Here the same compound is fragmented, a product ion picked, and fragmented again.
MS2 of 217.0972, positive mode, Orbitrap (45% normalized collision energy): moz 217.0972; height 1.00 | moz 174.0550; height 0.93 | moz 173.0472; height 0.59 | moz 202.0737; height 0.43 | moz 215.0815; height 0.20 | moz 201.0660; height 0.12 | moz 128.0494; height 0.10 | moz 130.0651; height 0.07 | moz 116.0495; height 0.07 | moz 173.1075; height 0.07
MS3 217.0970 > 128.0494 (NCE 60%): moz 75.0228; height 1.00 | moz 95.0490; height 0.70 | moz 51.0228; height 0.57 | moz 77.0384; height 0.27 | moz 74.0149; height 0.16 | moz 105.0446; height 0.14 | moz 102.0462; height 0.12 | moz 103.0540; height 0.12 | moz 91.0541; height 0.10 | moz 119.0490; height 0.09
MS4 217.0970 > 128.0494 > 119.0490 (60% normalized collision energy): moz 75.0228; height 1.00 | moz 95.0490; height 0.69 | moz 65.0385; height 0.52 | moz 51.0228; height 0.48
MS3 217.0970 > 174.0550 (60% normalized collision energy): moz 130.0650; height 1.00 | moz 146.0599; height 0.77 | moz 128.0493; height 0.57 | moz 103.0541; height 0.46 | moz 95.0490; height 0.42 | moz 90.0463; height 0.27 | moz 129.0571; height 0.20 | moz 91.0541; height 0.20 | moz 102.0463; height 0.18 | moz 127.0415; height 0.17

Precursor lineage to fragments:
C12H13N2O2+ -(C3H7NO2)-> C9H6N+
C12H13N2O2+ -(C2H5N)-> C10H8NO2+
Adduct: [M+H]+
Formula: C12H12N2O2
Smiles: CN(C)c1cc(C(=O)O)c2ccccc2n1
Name: 2-(dimethylamino)quinoline-4-carboxylic acid
